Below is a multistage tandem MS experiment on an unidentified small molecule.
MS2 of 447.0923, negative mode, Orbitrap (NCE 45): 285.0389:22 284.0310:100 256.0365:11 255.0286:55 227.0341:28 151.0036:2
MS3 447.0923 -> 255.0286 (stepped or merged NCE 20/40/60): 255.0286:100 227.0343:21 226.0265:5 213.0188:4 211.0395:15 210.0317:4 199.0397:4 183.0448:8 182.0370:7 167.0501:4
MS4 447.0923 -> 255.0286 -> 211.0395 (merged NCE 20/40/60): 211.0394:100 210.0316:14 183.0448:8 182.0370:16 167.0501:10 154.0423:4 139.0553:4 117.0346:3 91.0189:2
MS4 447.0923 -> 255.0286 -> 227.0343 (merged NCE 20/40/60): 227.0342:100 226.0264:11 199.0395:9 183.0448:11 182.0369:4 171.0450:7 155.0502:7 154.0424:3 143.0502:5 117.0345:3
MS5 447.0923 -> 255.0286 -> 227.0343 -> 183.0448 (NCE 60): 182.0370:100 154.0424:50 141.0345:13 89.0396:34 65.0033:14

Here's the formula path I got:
C21H19O11- -(C7H12O6)-> C14H7O5- -(CO2)-> C13H7O3-
C21H19O11- -(C7H12O6)-> C14H7O5- -(CO)-> C13H7O4- -(CO2)-> C12H7O2-
Anyone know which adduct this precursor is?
[M-H]-
Which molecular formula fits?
C21H20O11
Biosynthetic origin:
Shikimates and Phenylpropanoids > Flavonoids > Flavonols
Tentative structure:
c1(-c2oc3cc(O)cc(O)c3c(=O)c2OC2OC(CO)C(O)C(O)C2O)ccc(O)cc1
